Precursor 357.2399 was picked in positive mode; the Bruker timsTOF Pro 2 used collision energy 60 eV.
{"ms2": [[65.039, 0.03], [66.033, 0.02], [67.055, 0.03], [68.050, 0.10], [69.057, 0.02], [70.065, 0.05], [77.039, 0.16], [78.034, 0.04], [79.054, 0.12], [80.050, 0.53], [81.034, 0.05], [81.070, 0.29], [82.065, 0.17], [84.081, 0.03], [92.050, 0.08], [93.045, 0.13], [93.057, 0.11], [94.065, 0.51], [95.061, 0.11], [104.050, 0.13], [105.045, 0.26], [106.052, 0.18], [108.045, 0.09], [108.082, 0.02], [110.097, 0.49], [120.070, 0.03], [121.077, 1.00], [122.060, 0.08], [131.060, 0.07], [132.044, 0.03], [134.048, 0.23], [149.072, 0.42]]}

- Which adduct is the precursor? [M+H]+
- Formulas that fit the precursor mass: C11H30ClFN10 (-0.3 ppm), C19H28N6O (+0.5 ppm), C13H33ClN6O3 (+6.6 ppm), C12H33N6O4P (+7.1 ppm); 28 CHNOPSFCl formulas within 10 ppm
- Which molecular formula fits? C19H28N6O
- Exercise: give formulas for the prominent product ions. 149.072 C8H9N2O+; 121.077 C7H9N2+; 110.097 C7H12N+; 94.065 C6H8N+; 80.050 C5H6N+
- Loss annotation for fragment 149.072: C11H20N4
- Anyone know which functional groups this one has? amide; tertiary amine; piperidine; pyrazole
- Structure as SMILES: CN(C(=O)C1CC1c1cnn(C)c1)C1CCN(CCn2cccn2)CC1
